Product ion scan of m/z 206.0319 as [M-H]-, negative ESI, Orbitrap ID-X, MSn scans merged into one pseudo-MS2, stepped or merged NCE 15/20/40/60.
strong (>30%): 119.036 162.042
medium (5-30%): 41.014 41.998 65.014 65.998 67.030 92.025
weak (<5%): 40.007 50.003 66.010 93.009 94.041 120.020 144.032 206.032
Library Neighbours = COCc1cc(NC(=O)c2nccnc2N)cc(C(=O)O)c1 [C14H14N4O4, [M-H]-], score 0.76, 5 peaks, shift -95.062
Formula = C7H5N5O3
Fragments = 162.042 C6H4N5O-, 119.036 C5H3N4-, 41.998 CNO-
Neutral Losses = CO2 (carbon dioxide) to 162.042
Diagnostic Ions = 41.998 = cyanate
Np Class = Alkaloids > Pseudoalkaloids > pteridine alkaloids
Smiles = Nc1nc(=O)c2nc(C(=O)O)cnc2[nH]1
Name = pterin-6-carboxylic acid
Reported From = Capsicum annuum
